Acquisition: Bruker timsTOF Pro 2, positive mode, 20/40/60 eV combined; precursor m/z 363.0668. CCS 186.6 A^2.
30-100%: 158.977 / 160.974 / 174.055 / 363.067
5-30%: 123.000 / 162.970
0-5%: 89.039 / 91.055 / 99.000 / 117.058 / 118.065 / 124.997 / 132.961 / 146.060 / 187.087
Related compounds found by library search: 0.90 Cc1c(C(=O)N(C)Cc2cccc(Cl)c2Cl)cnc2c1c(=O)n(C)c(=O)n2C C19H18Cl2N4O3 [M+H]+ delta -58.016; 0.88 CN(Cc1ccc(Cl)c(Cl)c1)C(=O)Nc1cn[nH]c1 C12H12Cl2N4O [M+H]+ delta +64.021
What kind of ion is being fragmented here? [M+H]+
Top-ranked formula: C18H16Cl2N2O2
Top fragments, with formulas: 174.055 C10H8NO2+, 158.977 C7H5Cl2+, 123.000 C7H4Cl+
Give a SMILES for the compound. CN(Cc1ccc(Cl)cc1Cl)C(=O)c1ccc2c(c1)CCC(=O)N2
Compound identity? N-[(2,4-dichlorophenyl)methyl]-N-methyl-2-oxo-1,2,3,4-tetrahydroquinoline-6-carboxamide
